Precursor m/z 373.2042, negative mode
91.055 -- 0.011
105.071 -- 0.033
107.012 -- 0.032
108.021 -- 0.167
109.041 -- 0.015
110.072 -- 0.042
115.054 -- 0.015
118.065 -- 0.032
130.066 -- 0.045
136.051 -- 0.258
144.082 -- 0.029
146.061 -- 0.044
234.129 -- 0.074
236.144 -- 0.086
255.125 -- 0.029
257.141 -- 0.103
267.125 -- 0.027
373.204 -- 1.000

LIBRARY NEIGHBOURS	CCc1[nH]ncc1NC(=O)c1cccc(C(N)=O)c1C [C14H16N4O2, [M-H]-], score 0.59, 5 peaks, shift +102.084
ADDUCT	[M-H]-
FORMULA	C23H26N4O
PRECURSOR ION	C23H25N4O-
GROUPS	urea; benzene ring; pyrazole
SMILES	c1nn(CC)cc1NC(=O)N(Cc1ccc(C)cc1)C1CCc2ccccc21
NAME	1-(2,3-dihydro-1H-inden-1-yl)-3-(1-ethyl-1H-pyrazol-4-yl)-1-[(4-methylphenyl)methyl]urea
INSTRUMENT	Bruker timsTOF Pro 2
COLLISION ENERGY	stepped 20/40/60 eV
CCS	203.6
